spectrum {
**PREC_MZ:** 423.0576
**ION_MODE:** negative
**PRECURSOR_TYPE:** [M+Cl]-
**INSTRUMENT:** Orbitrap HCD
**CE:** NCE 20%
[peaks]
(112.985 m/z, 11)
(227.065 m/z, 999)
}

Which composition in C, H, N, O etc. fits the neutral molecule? C22H16N2O3S
Main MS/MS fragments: 227.065 C13H11N2S-
How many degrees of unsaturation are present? 16
Connectivity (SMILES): O=C1c2ccccc2C2(O)N(c3ccccc3)C(=S)N(c3ccccc3)C12O
